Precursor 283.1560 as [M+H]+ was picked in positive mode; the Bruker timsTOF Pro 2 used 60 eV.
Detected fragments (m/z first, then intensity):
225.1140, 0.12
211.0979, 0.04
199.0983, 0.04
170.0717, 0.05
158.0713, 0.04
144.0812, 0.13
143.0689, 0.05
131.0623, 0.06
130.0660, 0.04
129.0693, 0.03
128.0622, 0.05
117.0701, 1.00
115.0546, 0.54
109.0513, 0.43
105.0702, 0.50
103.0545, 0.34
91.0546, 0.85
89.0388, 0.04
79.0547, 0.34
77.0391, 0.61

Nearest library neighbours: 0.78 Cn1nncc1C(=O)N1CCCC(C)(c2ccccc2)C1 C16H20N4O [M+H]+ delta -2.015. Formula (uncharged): C16H18N4O. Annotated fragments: 117.0701 C9H9+, 115.0546 C9H7+, 109.0513 C4H5N4+, 105.0702 C8H9+, 103.0545 C8H7+, 91.0546 C7H7+, 79.0547 C6H7+, 77.0391 C6H5+. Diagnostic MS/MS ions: 91.0546 = benzyl/tropylium; 77.0391 = phenyl. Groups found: benzene ring; pyrimidine. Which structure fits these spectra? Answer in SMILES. Cc1cc(Oc2cc(C(C)C)ccc2C)n2ncnc2n1.
